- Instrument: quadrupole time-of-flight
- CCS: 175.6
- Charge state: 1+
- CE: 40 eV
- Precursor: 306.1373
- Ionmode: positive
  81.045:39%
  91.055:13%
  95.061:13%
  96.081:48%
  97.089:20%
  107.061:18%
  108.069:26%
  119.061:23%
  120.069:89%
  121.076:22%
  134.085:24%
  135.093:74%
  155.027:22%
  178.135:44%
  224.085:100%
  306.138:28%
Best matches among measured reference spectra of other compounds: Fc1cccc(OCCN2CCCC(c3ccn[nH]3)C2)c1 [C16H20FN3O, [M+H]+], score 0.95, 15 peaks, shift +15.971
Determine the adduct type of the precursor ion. [M+H]+
Theoretical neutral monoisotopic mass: 305.1295
Formulas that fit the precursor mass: C13H23NO5S (+1.1 ppm), C12H21FN3O3P (-1.4 ppm), C16H20ClN3O (+1.7 ppm), C13H21ClFN3O2 (-2.0 ppm), C14H16FN5O2 (+4.0 ppm); 31 CHNOPSFCl formulas within 10 ppm
Provide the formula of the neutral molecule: C16H20ClN3O
Key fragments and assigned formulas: 224.085 C12H15ClNO+, 135.093 C8H11N2+, 120.069 C7H8N2+
Q: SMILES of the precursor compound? O(CCN1CCCC(c2ccn[nH]2)C1)c1cccc(Cl)c1
